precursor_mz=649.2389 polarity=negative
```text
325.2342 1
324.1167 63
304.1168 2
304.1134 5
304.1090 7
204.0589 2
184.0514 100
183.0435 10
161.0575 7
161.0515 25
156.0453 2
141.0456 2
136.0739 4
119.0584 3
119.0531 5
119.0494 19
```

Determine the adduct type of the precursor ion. [2M-H]-
Neutral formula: C18H16FN3O2
What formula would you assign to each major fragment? 304.1090 C18H14N3O2-; 184.0514 C10H6N3O-; 161.0515 C9H6FN2-
Which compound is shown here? 3-(2-fluorophenyl)-N-[1-(3-hydroxyphenyl)ethyl]-1H-pyrazole-4-carboxamide
SMILES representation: CC(NC(=O)c1c[nH]nc1-c1ccccc1F)c1cccc(O)c1
Instrument: Bruker timsTOF Pro 2
Energy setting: 60 eV
Collision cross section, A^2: 242.7
